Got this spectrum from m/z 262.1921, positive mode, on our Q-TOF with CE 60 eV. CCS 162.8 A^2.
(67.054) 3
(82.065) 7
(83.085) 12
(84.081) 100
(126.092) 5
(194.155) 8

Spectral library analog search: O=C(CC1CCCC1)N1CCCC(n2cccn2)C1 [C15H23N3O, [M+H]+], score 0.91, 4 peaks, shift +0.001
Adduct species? [M+H]+
Chemical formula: C15H23N3O
Molecular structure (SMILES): O=C(CC1CCCC1)N1CCCC1Cn1cccn1
